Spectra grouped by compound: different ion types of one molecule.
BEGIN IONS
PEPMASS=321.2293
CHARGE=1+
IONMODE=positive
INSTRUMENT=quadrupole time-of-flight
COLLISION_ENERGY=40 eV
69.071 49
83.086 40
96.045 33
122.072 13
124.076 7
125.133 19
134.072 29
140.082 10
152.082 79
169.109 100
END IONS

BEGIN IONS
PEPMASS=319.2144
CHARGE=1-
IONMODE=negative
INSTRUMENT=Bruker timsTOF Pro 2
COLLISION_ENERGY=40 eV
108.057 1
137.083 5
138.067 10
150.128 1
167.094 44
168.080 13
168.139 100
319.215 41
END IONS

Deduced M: 320.2220 from 321.2293 as [M+H]+; 320.2217 from 319.2144 as [M-H]-.
- Formula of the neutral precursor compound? C17H28N4O2
- Write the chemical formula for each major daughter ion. from the [M-H]- precursor, 168.139 C10H18NO-; 167.094 C7H11N4O-; 138.067 C6H8N3O-; 137.083 C6H9N4-
- In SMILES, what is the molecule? CC1CC(C(=O)NCc2nnc(C3CCCO3)[nH]2)CC(C)(C)C1
